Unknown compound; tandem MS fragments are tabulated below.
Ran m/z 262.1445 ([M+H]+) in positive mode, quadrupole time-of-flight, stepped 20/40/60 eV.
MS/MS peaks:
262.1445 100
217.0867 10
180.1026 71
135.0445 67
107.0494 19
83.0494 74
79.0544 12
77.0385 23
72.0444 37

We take [M+H]+, so the intact neutral weighs 262.1445 - 1.0073 = 261.1372 Da.
For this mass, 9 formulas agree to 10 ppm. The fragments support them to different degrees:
C15H19NO3 +2.8 ppm, 100%
C10H20ClN5O +6.1 ppm, 62%
C9H20N5O2P +6.7 ppm, 75%
C8H16FN7O2 +8.7 ppm, 75%
Fragment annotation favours C15H19NO3, with a +2.8 ppm error and RDBE of 7.
Observed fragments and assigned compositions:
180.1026 C10H14NO2+, loss of C5H6O
135.0445 C8H7O2+, loss of C7H13NO
83.0494 C5H7O+, loss of C10H13NO2
77.0385 C6H5+, loss of C9H15NO3; phenyl
72.0444 C3H6NO+, loss of C12H14O2
Possible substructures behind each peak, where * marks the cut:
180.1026 *Oc1cc(C(=O)N(C)C)ccc1C
83.0494 *C(=O)C1CC1C
72.0444 *C(=O)N(C)C
Annotated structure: 5-(dimethylcarbamoyl)-2-methylphenyl 2-methylcyclopropane-1-carboxylate (C15H19NO3), Cc1ccc(C(=O)N(C)C)cc1OC(=O)C1CC1C
